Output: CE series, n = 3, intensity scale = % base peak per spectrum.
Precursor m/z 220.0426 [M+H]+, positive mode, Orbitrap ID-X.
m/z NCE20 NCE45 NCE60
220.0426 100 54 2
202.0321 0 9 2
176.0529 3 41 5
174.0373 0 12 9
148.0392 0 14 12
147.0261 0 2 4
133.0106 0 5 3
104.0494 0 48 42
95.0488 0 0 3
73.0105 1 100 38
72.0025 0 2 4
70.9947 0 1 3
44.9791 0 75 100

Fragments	176.0529 C10H10NS+; 174.0373 C10H8NS+
Formula	C11H9NO2S
Smiles	Cc1csc(-c2ccc(C(=O)O)cc2)n1
